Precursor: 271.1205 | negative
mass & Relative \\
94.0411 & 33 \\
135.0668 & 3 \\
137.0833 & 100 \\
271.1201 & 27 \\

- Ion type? [M-H]-
- Elemental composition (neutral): C14H16N4O2
- Which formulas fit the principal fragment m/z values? 137.0833 C6H9N4-, 94.0411 C4H4N3-
- Seeing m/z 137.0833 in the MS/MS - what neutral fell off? C8H6O2
- Structure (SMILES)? N1(C(=O)c2ccc(O)c(C)c2)CCC(c2nnc[nH]2)C1
- Which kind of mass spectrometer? Bruker timsTOF Pro 2
- CE: stepped 20/40/60 eV
- Collision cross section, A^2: 169.9
